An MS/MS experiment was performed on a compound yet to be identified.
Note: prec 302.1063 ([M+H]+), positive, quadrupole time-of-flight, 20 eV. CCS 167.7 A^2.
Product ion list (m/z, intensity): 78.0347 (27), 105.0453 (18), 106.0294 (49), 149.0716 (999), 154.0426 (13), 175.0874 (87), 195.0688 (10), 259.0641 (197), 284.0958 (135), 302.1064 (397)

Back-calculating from [M+H]+, 302.1063 - 1.0073 yields a neutral mass of 301.0990 Da.
Of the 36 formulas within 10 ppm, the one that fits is C16H16ClN3O (+2.8 ppm, RDBE 10).
Going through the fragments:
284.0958 C16H15ClN3+, loss of water (H2O)
259.0641 C14H12ClN2O+, loss of C2H5N
175.0874 C10H11N2O+, loss of C6H6ClN
149.0716 C8H9N2O+, loss of C8H8ClN
106.0294 C6H4NO+, loss of C10H13ClN2
Fragment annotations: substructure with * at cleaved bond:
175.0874 *CCN(CC*)C(=O)c1ccccn1
106.0294 *C(=O)c1ccccn1
These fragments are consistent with 1-(3-chlorophenyl)-4-(pyridine-2-carbonyl)piperazine, C16H16ClN3O (O=C(c1ccccn1)N1CCN(c2cccc(Cl)c2)CC1).
